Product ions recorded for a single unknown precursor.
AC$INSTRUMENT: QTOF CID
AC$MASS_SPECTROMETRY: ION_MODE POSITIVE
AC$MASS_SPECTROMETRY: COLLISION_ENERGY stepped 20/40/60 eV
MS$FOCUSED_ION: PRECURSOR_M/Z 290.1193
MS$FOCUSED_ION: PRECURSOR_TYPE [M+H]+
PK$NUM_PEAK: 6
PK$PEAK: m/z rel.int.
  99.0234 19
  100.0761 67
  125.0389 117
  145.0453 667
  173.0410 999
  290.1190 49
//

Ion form [M+H]+; neutral M computed as 290.1193 - 1.0073 = 289.1120.
30 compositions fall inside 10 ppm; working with C16H16FNO3 (+2.1 ppm; RDBE 9).
Product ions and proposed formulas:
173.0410 C11H6FO+, loss of C5H11NO2
145.0453 C10H6F+, loss of C6H11NO3
125.0389 C10H5+, loss of C6H12FNO3
100.0761 C5H10NO+, loss of C11H7FO2
With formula C16H16FNO3, the structure that explains the spectrum is O=C(c1ccc(F)c2ccccc12)N1CC(O)CC1CO.
